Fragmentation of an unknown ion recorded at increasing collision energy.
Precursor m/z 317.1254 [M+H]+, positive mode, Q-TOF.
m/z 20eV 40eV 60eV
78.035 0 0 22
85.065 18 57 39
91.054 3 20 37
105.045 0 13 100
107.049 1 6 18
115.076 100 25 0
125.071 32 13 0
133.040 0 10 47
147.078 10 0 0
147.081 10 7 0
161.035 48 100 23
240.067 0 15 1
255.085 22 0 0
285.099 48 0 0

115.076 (C6H11O2+) dominates at low energy and 105.045 (C6H5N2+) at high energy.
FRAGMENTS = 285.099 C14H13N4O3+, 133.040 C7H5N2O+, 125.071 C6H9N2O+, 115.076 C6H11O2+, 105.045 C6H5N2+, 85.065 C5H9O+
FORMULA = C15H16N4O4
SMILES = c1(=O)[nH]c2cccc(-c3nc(C4(OC)CCOCC4)no3)c2[nH]1
